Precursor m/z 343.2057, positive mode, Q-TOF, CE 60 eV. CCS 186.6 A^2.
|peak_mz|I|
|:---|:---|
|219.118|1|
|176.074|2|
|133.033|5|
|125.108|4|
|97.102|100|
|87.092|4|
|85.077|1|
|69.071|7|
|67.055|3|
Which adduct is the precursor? [M+H]+. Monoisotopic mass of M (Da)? 342.1977. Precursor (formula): C17H31N2O3S+. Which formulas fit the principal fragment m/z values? 133.033 C5H9O2S+, 125.108 C7H13N2+, 97.102 C7H13+, 87.092 C4H11N2+, 69.071 C5H9+. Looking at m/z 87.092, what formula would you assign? C4H11N2+. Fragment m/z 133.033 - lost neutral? C12H22N2O. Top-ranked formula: C17H30N2O3S. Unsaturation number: 4. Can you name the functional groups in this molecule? amide; tertiary amine; piperazine. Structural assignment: CCC1(C(=O)N2CCN(C3CCS(=O)(=O)CC3)CC2)CCCC1.
